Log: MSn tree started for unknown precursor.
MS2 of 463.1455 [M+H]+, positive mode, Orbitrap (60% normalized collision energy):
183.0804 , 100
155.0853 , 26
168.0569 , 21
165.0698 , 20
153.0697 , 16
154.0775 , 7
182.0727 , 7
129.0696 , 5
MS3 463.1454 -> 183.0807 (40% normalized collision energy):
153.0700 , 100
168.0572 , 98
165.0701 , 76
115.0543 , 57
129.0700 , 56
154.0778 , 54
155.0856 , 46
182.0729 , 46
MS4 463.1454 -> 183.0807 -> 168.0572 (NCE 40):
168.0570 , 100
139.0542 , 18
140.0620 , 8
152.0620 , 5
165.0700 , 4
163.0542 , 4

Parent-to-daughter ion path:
C21H21F6N2O3+ -(C8H10F6N2O2)-> C13H11O+ -(CH3)-> C12H8O+
Identify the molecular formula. C21H20F6N2O3
How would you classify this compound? Benzene and substituted derivatives / Diphenylethers
Which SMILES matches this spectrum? FC(F)(F)C(OC(=O)N1CCN(Cc2cccc(Oc3ccccc3)c2)CC1)C(F)(F)F
